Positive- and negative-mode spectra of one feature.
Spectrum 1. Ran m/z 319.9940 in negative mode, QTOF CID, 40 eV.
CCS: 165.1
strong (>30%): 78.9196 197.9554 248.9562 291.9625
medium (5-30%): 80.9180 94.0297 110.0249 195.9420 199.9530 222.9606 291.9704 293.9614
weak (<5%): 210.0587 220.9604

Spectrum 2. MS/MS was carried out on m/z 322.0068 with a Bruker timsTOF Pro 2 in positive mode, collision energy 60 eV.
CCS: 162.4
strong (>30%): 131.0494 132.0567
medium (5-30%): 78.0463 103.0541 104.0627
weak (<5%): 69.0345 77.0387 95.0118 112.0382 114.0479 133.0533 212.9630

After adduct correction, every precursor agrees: 321.0013 from 319.9940 as [M-H]-; 320.9995 from 322.0068 as [M+H]+.
Give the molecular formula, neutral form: C14H12BrNO3
Assign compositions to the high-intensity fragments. from the [M+H]+ precursor, 132.0567 C9H8O+; 131.0494 C9H7O+; 104.0627 C8H8+; 103.0541 C8H7+; 78.0463 C6H6+
Proposed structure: O=C(NC1CCOc2c(Br)cccc21)c1ccoc1
